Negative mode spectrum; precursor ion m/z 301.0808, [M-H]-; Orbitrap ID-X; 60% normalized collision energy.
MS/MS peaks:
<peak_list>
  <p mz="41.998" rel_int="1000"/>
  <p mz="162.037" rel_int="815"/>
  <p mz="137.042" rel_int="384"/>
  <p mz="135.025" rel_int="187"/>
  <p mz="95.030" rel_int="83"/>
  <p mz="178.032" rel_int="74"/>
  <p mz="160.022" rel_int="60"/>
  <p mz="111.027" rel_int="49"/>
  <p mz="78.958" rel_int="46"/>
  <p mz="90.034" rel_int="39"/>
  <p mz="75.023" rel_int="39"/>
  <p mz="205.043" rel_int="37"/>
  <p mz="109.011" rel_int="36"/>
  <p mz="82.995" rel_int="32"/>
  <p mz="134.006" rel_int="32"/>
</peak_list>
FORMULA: C16H15FN2OS
SMILES: O=C(NN=Cc1cccc(F)c1)c1csc2c1CCCC2
